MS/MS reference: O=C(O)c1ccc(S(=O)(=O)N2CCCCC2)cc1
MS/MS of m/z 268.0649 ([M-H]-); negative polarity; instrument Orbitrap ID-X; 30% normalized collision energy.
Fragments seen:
strong (>30%): 224.0746 [C11H14NO2S-] 148.0433 [C5H10NO2S-] 141.0011 [C6H5O2S-] 64.9697 [HO2S-]
medium (5-30%): 268.0644 [C12H14NO4S-] 139.9933 [C6H4O2S-] 63.9620 [O2S-]
